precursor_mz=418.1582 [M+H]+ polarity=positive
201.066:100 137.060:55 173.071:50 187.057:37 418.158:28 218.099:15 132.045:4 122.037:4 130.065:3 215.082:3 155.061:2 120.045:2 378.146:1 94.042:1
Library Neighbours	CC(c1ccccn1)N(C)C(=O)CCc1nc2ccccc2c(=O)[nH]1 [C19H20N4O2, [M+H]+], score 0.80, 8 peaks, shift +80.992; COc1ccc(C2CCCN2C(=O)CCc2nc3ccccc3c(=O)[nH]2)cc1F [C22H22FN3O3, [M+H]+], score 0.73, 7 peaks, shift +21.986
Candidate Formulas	C19H26F2NO5P (-1.8 ppm), C21H21F2N3O4 (+2.2 ppm), C14H32N3O5PS2 (-2.8 ppm), C11H25F2N9O2S2 (-7.5 ppm); 155 CHNOPSFCl formulas within 10 ppm
Formula	C21H21F2N3O4
Name	N-{[4-(difluoromethoxy)-3-methoxyphenyl]methyl}-N-methyl-3-(4-oxo-3,4-dihydroquinazolin-2-yl)propanamide
Smiles	COc1cc(CN(C)C(=O)CCc2nc3ccccc3c(=O)[nH]2)ccc1OC(F)F
Instrument	Bruker timsTOF Pro 2
Collision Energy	stepped 20/40/60 eV
Ccs	195.5
